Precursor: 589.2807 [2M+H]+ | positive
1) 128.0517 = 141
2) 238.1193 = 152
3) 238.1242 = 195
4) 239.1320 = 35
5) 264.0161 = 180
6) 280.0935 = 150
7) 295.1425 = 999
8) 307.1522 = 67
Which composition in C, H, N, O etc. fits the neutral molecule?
C18H18N2O2
Annotated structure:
c12cc(-c3cccc(NC4CCNC4=O)c3)ccc1OCC2
Which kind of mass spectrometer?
Bruker timsTOF Pro 2
Collision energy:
20/40/60 eV combined
Collision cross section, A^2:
236.5
